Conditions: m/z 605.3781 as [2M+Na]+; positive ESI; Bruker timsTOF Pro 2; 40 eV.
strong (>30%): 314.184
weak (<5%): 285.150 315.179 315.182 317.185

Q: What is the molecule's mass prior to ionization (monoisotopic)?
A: 291.1947
Q: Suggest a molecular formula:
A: C16H25N3O2
Q: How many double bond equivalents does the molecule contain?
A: 6
